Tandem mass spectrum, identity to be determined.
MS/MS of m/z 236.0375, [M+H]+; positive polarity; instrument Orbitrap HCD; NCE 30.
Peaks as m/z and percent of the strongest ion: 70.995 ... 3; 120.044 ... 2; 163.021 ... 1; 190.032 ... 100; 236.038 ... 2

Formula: C11H9NO3S
Groups: carboxylic acid, phenol, benzene ring, thiazole
Smiles: O=C(O)Cc1csc(-c2ccc(O)cc2)n1
